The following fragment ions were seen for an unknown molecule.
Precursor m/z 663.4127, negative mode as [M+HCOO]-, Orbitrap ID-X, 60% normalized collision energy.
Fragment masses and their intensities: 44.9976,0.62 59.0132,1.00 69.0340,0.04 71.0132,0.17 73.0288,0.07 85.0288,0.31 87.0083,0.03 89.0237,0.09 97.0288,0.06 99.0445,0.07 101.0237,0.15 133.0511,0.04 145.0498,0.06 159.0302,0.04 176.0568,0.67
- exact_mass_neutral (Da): 618.4132
- Precursor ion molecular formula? C37H59O10-
- What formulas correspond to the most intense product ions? 159.0302 C6H7O5-; 133.0511 C5H9O4-; 87.0083 C3H3O3-; 44.9976 CHO2-
- Note: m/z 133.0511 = C5H9O4-
- Predicted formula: C36H58O8
- Calculate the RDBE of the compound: 8
- Assign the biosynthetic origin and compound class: Terpenoids / Triterpenoids / Oleanane triterpenoids
- Substructures: alcohol, glycoside
- Predicted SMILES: CC1OC(OC2CCC3(C)C(CCC4(C)C3C=CC3=C5CC(C)(C)CCC5(CO)C(O)CC34C)C2(C)CO)C(O)C(O)C1O
- Identify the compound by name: Prosapogenin D
